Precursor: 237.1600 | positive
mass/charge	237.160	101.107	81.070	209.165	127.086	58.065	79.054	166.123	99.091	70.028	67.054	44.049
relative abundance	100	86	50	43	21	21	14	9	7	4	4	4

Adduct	[M+H-H2O]+
Neutral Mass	254.1630
Formula	C13H22N2O3
Fragments	209.165 C12H21N2O+; 166.123 C10H16NO+; 127.086 C6H11N2O+; 101.107 C5H13N2+; 99.091 C5H11N2+; 81.070 C6H9+; 79.054 C6H7+; 58.065 C3H8N+
Smiles	CN1CCN(C(=O)CC2(C(=O)O)CCCC2)CC1
Instrument	Orbitrap ID-X
Collision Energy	stepped or merged NCE 20/30/60
